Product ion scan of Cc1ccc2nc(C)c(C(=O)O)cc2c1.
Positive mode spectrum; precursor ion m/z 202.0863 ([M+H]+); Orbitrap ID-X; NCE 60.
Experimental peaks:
mz	height
156.081	100.0
129.070	80.5
141.057	50.7
158.096	48.8
128.062	34.6
115.054	30.7
157.088	27.1
143.073	21.5
